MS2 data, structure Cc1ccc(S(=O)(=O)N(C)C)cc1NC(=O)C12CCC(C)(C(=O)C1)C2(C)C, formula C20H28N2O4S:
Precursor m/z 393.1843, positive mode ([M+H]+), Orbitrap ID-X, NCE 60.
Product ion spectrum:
44.050:15[C2H6N+] 81.070:17[C6H9+] 107.086:8[C8H11+] 123.117:100[C9H15+] 124.076:7[C7H10NO+] 144.081:35 179.107:17[C11H15O2+] 205.077:28 284.166:12[C18H22NO2+]
